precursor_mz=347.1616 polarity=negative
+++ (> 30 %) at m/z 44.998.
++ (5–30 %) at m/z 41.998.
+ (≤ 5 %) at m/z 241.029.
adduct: [M+HCOO]-
candidate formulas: C9H24ClFN6O2 (+0.2 ppm), C8H24FN6O3P (+0.8 ppm), C17H22N2O3 (+1.2 ppm), C14H23FN2O4 (-2.6 ppm); 13 CHNOPSFCl formulas within 5 ppm
formula: C17H22N2O3
diagnostic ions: 41.998 = cyanate
rdbe: 8
smiles: CC1(O)CC(NC(=O)OC(C)(C)C)(c2ccc(C#N)cc2)C1
instrument: Orbitrap ID-X
collision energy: NCE 60
